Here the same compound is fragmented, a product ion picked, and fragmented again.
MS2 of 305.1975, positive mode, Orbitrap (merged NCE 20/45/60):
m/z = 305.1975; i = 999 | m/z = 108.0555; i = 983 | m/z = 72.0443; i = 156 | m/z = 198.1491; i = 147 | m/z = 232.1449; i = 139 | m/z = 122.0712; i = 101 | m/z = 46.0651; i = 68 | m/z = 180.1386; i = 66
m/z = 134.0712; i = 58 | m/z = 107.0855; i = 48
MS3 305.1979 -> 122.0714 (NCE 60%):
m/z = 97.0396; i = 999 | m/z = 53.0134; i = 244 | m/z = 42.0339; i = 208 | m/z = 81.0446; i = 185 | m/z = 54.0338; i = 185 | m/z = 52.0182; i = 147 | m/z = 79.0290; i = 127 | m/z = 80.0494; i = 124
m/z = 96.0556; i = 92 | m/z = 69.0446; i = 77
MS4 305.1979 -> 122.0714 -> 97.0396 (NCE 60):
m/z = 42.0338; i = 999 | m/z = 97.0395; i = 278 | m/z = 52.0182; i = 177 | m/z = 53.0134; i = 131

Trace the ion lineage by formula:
C16H25N4O2+ -(C10H17NO2)-> C6H8N3+
{"adduct": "[M+H]+", "formula": "C16H24N4O2", "smiles": "CN(C)C(=O)C1CCC(C2CCN(c3ncccn3)CC2)O1"}
